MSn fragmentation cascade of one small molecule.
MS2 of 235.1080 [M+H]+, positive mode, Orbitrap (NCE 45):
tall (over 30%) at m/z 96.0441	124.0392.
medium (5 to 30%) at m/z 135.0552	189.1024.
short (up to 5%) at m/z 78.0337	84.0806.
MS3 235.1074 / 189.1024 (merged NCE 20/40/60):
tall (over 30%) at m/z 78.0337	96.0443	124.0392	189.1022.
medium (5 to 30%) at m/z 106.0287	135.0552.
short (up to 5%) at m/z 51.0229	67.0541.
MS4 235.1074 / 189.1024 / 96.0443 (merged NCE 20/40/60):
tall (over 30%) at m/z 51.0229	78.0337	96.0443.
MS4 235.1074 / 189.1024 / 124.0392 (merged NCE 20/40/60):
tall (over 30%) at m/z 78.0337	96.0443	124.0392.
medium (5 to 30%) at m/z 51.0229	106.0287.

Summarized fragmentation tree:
C12H15N2O3+, minus CH2O2 gives C11H13N2O+, minus C6H7N gives C5H6NO+
{"formula": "C12H14N2O3", "smiles": "O=C(O)C1CCN(C(=O)c2ccccn2)CC1"}
